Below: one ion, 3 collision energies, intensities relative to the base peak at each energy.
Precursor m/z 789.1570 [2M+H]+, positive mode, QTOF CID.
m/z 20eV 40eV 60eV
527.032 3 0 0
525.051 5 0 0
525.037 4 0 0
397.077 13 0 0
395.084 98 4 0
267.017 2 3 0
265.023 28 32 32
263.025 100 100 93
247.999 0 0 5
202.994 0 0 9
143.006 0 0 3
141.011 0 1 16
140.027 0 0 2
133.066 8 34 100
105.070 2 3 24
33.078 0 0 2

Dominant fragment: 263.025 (C9H12ClN2O3S+) at low energy, 133.066 (C9H9O+) at high energy.
Question: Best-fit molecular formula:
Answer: C18H19ClN2O4S
Question: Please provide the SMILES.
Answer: C1(C)Oc2ccccc2C1NC(=O)NCc1ccc(S(C)(=O)=O)c(Cl)c1
